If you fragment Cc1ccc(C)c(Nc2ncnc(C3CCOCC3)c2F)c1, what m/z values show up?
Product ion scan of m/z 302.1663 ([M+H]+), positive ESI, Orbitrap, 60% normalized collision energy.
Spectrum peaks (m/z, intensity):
DOMINANT: 302.1664 [C17H21FN3O+]; 284.1559 [C17H19FN3+]; 272.1557 [C16H19FN3+]; 256.1242 [C15H15FN3+]; 255.1166; 235.1105; 234.1026 [C15H12N3+]. INTERMEDIATE: 269.1324 [C16H16FN3+]; 268.1244 [C16H15FN3+]; 264.1494 [C17H18N3+]; 249.1259 [C16H15N3+]; 248.1181 [C16H14N3+]; 244.1244 [C14H15FN3+]; 236.1180 [C15H14N3+]; 227.0979 [C14H12FN2+].
